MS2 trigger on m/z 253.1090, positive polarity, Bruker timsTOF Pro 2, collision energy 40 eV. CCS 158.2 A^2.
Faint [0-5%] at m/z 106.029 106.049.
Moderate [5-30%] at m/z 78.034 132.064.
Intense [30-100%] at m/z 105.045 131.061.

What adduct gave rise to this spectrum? [M+H]+. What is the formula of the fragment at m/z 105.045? C6H5N2+. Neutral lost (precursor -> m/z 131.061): C6H6N2O. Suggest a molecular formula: C14H12N4O. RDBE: 11. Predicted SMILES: O=C(NCc1cn2ccccc2n1)c1ccncc1. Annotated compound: N-({imidazo[1,2-a]pyridin-2-yl}methyl)pyridine-4-carboxamide.
